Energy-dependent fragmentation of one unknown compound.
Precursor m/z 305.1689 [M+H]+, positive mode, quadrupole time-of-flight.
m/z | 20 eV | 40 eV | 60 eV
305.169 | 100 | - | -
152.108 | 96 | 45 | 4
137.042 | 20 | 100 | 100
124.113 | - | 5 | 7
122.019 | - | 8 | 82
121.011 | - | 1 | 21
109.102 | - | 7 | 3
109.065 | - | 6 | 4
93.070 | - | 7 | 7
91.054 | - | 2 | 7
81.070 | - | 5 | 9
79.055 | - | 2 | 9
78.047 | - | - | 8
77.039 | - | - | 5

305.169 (C17H25N2OS+) rules the low-energy spectrum, and 137.042 (C8H9S+) rules the high-energy one.
Major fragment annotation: 152.108 C9H14NO+, 137.042 C8H9S+, 122.019 C7H6S+, 121.011 C7H5S+. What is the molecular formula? C17H24N2OS. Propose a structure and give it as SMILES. CSc1ccc(CNC(=O)CC2CC3CCC(C2)N3)cc1.
